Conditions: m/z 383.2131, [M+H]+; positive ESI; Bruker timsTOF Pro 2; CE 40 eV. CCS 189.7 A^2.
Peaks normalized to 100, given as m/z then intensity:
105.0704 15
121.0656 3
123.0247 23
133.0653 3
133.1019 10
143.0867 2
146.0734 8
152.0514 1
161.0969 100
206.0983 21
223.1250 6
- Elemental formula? C23H27FN2O2
- Which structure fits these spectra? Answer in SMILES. Cc1ccc2c(c1)OCCCC2NC1CCN(C(=O)c2ccccc2F)CC1
